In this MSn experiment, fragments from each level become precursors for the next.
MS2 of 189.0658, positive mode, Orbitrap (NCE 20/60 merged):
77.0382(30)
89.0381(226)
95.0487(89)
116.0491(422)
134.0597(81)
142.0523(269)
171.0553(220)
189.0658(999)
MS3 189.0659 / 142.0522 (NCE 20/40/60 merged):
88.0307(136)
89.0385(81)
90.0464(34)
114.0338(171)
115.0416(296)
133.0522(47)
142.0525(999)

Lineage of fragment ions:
C10H9N2O2+, minus CH3O2 gives C9H6N2+
Question: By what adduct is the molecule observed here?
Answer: [M+H]+
Question: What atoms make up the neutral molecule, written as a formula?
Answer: C10H8N2O2
Question: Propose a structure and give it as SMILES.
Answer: O=C(O)c1ccn(-c2ccccc2)n1
